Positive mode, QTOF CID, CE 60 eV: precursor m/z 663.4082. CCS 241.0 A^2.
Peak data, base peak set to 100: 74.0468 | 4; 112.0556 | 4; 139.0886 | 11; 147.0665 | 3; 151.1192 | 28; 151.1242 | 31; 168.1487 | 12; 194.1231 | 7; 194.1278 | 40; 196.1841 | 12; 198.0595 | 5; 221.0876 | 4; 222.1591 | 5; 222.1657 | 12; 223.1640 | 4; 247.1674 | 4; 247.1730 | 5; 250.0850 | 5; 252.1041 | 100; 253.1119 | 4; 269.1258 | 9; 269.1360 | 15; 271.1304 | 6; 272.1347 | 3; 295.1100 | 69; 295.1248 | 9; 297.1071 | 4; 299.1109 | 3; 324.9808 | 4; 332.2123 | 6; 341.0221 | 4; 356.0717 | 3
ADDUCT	[2M+H]+
FORMULA	C17H25N5O2
FRAGMENTS	151.1242 C9H15N2+, 139.0886 C7H11N2O+
GROUPS	urea, pyridine, pyrazole
SMILES	CCOc1ncccc1NC(=O)NC(C)Cc1c(C)nn(C)c1C
